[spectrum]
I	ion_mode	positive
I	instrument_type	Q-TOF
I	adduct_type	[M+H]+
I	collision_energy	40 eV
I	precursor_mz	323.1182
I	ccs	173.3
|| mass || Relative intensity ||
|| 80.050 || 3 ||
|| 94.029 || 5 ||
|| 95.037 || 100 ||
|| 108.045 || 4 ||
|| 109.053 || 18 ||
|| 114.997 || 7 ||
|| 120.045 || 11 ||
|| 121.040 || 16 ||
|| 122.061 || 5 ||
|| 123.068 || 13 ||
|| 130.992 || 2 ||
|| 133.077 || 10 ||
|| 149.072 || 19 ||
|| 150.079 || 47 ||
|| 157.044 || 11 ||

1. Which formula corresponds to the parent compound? C14H18N4O3S
2. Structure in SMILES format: CC1CN(S(=O)(=O)c2cn(C(C)C)cn2)c2cccnc2O1
